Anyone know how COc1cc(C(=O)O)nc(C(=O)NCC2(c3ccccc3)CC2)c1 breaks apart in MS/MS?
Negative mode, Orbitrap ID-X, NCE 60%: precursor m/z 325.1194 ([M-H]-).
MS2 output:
strong (>30%): 65.9980 76.0187 [C5H2N-] 93.0215 [C5H3NO-] 94.0293 [C5H4NO-] 96.0086
medium (5-30%): 41.9981 [CNO-] 50.0031
